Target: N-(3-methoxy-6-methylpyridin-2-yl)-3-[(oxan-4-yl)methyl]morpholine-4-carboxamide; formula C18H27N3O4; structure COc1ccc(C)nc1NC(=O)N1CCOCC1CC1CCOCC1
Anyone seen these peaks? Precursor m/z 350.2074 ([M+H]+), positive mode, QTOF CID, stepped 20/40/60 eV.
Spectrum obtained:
peaks <- data.frame(mzs = c(79.0549, 81.0703, 83.0494, 86.0605, 91.0549, 92.0503, 95.0863, 114.0558, 122.0606, 150.0434, 165.0667, 186.1497, 350.2081),
  intensities = c(6, 4, 3, 5, 3, 25, 2, 4, 3, 10, 100, 19, 94))
